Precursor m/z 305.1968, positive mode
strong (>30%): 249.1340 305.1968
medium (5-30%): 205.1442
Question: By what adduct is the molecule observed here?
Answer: [M+H]+
Question: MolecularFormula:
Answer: C16H24N4O2
Question: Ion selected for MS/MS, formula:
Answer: C16H25N4O2+
Question: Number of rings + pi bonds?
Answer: 7
Question: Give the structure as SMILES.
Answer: c1nc(C)cc(N2CC3CN(C(=O)OC(C)(C)C)CC3C2)n1
Question: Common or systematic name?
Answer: tert-butyl 5-(6-methylpyrimidin-4-yl)hexahydropyrrolo[3,4-c]pyrrole-2(1H)-carboxylate
Question: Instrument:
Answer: Orbitrap ID-X
Question: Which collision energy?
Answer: NCE 20%
